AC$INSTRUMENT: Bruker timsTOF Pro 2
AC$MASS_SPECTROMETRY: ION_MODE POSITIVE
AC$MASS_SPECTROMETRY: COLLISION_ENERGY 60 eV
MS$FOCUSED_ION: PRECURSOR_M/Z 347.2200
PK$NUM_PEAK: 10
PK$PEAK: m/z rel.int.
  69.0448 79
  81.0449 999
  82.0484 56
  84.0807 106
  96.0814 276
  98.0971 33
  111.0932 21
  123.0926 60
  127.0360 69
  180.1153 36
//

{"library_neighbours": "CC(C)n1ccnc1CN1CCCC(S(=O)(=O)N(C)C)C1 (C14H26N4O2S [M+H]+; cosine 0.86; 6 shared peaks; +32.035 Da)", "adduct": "[M+H]+", "formula": "C17H26N6O2", "smiles": "Cc1noc(CN2CCCCC(NCc3cncn3C(C)C)C2=O)n1"}
